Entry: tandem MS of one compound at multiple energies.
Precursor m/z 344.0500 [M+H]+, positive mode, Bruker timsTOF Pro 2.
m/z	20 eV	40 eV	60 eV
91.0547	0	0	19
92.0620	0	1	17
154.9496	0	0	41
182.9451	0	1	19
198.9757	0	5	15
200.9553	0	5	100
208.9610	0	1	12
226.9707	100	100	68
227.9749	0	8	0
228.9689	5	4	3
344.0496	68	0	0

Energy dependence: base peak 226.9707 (C9H8BrO2+) at low CE -> 200.9553 (C7H6BrO2+) at high CE.
1. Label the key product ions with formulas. 226.9707 C9H8BrO2+; 208.9610 C9H6BrO+; 200.9553 C7H6BrO2+; 198.9757 C8H8BrO+; 182.9451 C7H4BrO+; 154.9496 C6H4Br+; 92.0620 C7H8+; 91.0547 C7H7+
2. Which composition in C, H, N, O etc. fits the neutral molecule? C14H18BrNO4
3. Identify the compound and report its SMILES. Brc1cc2c(cc1CN1CC(O)C(CO)C1)OCCO2
4. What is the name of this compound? 1-[(7-bromo-2,3-dihydro-1,4-benzodioxin-6-yl)methyl]-4-(hydroxymethyl)pyrrolidin-3-ol
